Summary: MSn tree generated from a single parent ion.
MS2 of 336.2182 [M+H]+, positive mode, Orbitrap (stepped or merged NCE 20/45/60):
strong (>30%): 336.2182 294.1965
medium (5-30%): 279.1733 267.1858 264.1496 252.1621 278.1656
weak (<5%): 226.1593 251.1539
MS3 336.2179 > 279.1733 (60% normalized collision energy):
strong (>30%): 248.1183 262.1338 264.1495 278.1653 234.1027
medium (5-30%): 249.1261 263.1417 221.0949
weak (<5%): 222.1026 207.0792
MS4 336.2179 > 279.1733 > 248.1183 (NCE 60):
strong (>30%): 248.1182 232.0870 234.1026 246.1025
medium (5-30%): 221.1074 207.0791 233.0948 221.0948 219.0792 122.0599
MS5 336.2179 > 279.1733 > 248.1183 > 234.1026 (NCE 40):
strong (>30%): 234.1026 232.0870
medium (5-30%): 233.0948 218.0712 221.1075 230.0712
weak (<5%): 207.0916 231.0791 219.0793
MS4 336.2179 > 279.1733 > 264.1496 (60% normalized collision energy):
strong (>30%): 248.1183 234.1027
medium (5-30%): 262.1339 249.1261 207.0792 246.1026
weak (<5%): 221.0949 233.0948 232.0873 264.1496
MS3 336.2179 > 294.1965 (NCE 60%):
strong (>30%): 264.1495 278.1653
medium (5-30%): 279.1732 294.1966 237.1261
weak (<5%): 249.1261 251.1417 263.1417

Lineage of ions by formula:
C20H26N5+ -(C2H5N2)-> C18H21N3+ -(C2H7)-> C16H14N3+ -(CH2)-> C15H12N3+
C20H26N5+ -(C2H5N2)-> C18H21N3+ -(CH3)-> C17H18N3+
C20H26N5+ -(CH2N2)-> C19H24N3+
formula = C20H25N5
smiles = CC(C)(C)c1ccnc(-c2cc(C(C)(C)C)cc(C(N)=NC#N)n2)c1
